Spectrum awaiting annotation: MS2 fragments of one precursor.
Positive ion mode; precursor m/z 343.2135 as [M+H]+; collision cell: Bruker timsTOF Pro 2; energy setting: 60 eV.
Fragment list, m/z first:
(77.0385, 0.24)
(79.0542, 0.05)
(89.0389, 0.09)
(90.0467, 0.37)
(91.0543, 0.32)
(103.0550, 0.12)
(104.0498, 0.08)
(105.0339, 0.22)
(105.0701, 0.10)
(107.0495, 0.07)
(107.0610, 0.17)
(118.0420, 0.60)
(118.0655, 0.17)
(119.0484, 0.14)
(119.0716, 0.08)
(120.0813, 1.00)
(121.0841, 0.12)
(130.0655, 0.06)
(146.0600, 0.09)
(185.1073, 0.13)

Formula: C19H26N4O2
Smiles: Cc1cc(C)n(Cc2ccc(C(=O)NCC(=O)NC(C)(C)C)cc2)n1
